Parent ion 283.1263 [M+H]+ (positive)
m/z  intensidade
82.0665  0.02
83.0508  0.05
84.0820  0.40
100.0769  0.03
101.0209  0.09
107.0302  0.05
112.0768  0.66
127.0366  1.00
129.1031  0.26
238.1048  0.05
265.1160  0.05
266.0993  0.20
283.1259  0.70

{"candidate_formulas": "C7H16F2N8S (+1.3 ppm), C14H16F2N2O2 (+3.7 ppm), C13H18N2O5 (-9.0 ppm), C9H14F4N6 (-9.2 ppm); 24 CHNOPSFCl formulas within 10 ppm", "formula": "C14H16F2N2O2", "precursor_ion": "C14H17F2N2O2+", "fragments": "266.0993 C14H14F2NO2+; 129.1031 C6H13N2O+; 127.0366 C7H5F2+; 112.0768 C6H10NO+; 84.0820 C5H10N+", "smiles": "CC1CN(C(=O)Cc2ccc(F)c(F)c2)CC1C(N)=O", "instrument": "Bruker timsTOF Pro 2", "collision_energy": "20/40/60 eV combined", "ccs": "163.1"}
